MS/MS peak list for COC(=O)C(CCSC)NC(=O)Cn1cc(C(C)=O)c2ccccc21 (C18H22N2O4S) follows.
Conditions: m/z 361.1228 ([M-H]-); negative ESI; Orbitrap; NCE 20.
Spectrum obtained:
S (over 30%): 158.060 [C10H8NO-]
M (5 to 30%): 172.075 [C11H10NO-]; 173.014 [C6H7NO3S-]; 329.094 [C17H17N2O3S-]; 361.120 [C18H21N2O4S-]
W (up to 5%): 46.995 [CH3S-]; 170.027 [C7H8NO2S-]; 188.037 [C7H10NO3S-]
